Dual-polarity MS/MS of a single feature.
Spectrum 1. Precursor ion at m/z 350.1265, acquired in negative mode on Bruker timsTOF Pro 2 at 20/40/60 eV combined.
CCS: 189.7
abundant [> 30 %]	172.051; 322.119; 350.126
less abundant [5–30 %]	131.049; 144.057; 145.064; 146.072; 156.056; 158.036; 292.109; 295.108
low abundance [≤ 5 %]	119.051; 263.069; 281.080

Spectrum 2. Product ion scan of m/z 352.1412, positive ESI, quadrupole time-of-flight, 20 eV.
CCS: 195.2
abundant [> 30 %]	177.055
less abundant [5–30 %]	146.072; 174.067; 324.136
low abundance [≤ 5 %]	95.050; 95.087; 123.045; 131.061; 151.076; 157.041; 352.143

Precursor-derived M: 351.1338 from 350.1265 as [M-H]-, 351.1339 from 352.1412 as [M+H]+.
{"formula": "C18H17N5O3", "fragments": "from the [M+H]+ precursor, 177.055 C10H9O3+; 151.076 C9H11O2+", "smiles": "Cc1c(NC(=O)c2ccc3c(c2)OCCCO3)cccc1-n1cnnn1", "name": "N-[2-methyl-3-(1H-1,2,3,4-tetrazol-1-yl)phenyl]-3,4-dihydro-2H-1,5-benzodioxepine-7-carboxamide"}
